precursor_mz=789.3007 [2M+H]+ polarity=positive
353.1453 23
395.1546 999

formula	C21H22N4O2S
rdbe	13
instrument	Bruker timsTOF Pro 2
collision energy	40 eV
ccs	275.0
